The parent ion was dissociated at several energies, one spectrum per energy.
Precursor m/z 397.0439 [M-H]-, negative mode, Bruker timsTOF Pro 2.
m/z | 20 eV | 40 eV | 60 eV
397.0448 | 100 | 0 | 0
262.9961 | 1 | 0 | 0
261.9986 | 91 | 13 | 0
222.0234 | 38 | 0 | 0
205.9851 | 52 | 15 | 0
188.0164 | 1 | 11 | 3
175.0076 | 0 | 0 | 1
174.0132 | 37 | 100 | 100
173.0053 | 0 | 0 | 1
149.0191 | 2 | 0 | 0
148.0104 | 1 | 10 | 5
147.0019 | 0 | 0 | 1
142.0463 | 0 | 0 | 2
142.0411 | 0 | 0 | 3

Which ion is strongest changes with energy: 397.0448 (C18H13N4O3S2-) at the low end, 174.0132 (C8H4N3S-) at the high end.
{"formula": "C18H14N4O3S2", "smiles": "O=C(CSc1nnc2sc3ccccc3n12)NCc1ccc2c(c1)OCO2"}
